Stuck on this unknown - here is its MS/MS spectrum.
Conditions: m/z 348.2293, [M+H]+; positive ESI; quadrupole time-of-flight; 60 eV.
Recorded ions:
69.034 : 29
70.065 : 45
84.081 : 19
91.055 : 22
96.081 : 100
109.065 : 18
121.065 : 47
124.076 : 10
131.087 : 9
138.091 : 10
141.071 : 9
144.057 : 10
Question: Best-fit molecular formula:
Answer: C19H29N3O3
Question: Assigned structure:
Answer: CNC(=O)CN1CCC(NC(=O)CCCOc2cccc(C)c2)CC1
